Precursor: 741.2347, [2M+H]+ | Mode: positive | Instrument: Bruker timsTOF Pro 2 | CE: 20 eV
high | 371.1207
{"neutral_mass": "370.1129", "formula": "C20H16F2N2O3", "precursor_ion": "C40H33F4N4O6+"}
